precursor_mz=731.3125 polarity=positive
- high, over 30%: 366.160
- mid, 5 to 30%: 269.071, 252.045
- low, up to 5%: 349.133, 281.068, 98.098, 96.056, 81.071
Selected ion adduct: [2M+H]+
Provide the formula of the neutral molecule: C16H23N5O3S
Tentative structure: Cn1ncnc1COc1ccc(S(=O)(=O)NC2CCCC2CN)cc1
Instrument: Bruker timsTOF Pro 2
Which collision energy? stepped 20/40/60 eV
Collision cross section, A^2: 272.5
